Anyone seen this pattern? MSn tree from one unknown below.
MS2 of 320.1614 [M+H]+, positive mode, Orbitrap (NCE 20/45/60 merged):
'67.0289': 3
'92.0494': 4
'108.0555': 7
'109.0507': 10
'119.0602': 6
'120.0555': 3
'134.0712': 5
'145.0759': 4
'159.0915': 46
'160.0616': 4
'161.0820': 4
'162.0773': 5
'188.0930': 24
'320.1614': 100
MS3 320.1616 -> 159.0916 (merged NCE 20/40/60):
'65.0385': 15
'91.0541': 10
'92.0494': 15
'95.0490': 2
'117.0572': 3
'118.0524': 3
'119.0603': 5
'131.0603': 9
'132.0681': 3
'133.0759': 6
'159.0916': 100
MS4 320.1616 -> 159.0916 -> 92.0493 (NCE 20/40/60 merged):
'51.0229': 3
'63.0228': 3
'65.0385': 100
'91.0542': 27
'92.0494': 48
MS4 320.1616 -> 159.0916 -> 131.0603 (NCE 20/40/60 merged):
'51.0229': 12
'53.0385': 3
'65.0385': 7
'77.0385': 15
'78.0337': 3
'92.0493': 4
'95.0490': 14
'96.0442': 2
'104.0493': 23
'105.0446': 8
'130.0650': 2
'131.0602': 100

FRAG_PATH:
C17H18N7+ -(C7H7N5)-> C10H11N2+ -(C2H4)-> C8H7N2+
Candidate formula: C17H17N7. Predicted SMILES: Cc1cc(N2CC(n3c(C)nc4ccccc43)C2)n2ncnc2n1.
